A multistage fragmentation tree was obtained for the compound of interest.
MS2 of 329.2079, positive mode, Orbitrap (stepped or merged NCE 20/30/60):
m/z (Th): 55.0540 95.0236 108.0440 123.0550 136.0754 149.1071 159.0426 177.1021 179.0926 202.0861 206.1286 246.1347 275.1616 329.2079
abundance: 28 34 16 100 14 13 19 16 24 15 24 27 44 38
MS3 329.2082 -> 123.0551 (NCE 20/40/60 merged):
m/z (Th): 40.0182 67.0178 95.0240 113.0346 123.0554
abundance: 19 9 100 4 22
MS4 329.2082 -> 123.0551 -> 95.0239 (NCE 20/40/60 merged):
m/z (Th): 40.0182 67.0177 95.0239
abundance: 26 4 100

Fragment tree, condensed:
C17H25N6O+ -(C11H18N4)-> C6H7N2O+ -(C2H4)-> C4H3N2O+
1. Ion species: [M+H]+
2. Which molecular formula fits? C17H24N6O
3. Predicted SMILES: CCn1nccc1C(=O)N1CCCCC1c1nncn1CC1CC1
4. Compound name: 2-[4-(CYCLOPROPYLMETHYL)-4H-1,2,4-TRIAZOL-3-YL]-1-(1-ETHYL-1H-PYRAZOLE-5-CARBONYL)PIPERIDINE
